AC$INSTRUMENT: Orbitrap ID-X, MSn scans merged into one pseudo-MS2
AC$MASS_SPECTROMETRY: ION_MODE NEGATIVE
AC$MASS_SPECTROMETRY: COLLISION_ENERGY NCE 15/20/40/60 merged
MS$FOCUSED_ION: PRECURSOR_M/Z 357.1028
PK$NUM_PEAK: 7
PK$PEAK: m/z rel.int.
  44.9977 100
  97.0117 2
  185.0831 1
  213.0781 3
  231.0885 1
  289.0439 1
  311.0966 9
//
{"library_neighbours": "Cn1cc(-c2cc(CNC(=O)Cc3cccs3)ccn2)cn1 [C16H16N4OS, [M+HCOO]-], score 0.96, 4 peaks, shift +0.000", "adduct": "[M+HCOO]-", "formula": "C16H16N4OS", "groups": "amide, pyridine, thiophene, pyrazole", "smiles": "Cn1cc(-c2cncc(CNC(=O)Cc3ccsc3)c2)cn1"}
